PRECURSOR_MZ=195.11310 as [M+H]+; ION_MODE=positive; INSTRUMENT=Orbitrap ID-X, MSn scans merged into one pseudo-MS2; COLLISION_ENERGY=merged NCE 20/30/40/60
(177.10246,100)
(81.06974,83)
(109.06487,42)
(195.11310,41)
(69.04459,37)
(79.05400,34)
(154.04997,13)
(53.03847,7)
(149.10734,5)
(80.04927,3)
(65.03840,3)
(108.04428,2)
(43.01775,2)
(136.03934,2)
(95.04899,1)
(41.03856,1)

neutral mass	194.1055
candidate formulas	C10H14N2O2 (+1.5 ppm), C7H15FN2O3 (-4.4 ppm)
formula	C10H14N2O2
fragments	177.10246 C10H13N2O+; 109.06487 C7H9O+; 81.06974 C6H9+; 79.05400 C6H7+; 69.04459 C3H5N2+
neutral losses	H2O (water) to 177.10246
smiles	O=C(O)C1CCCCC1n1cccn1
name	2-(1H-pyrazol-1-yl)cyclohexane-1-carboxylic acid
